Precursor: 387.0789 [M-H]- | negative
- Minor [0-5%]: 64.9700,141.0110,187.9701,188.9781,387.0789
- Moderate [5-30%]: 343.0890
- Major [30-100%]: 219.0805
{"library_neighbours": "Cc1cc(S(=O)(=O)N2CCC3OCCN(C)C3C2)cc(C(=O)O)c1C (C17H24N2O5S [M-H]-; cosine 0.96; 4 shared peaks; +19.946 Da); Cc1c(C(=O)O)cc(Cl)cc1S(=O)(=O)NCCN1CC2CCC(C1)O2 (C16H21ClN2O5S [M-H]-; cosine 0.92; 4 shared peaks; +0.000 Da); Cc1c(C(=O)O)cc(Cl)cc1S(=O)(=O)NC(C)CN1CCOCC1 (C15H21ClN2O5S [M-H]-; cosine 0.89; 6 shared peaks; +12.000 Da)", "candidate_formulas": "C13H15F2N6O4P (+0.3 ppm), C16H21ClN2O5S (+0.5 ppm), C14H23ClF2N2O2S2 (+1.1 ppm), C14H17FN4O6S (+2.3 ppm), C17H23Cl2N2O2P (-3.2 ppm); 91 CHNOPSFCl formulas within 5 ppm", "formula": "C16H21ClN2O5S", "precursor_ion": "C16H20ClN2O5S-", "fragments": "343.0890 C15H20ClN2O3S-, 219.0805 C8H15N2O3S-", "smiles": "Cc1c(Cl)cc(C(=O)O)cc1S(=O)(=O)NCC1(N2CCOCC2)CC1", "instrument": "Orbitrap ID-X", "collision_energy": "30% (normalized)"}
